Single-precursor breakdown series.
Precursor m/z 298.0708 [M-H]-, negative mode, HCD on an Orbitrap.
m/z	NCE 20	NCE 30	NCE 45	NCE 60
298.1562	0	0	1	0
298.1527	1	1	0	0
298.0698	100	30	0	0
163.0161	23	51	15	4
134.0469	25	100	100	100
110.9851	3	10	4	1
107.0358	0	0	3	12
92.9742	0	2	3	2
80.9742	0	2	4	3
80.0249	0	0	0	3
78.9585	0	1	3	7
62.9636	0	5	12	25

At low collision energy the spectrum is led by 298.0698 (C10H13N5O4P-); at high energy, 134.0469 (C5H4N5-) takes over.
1. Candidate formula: C10H14N5O4P
2. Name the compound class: Imidazopyrimidines / Purines and purine derivatives
3. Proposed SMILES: Nc1ncc2ncn(CC3(OCP(=O)(O)O)CC3)c2n1
4. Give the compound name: Besifovir
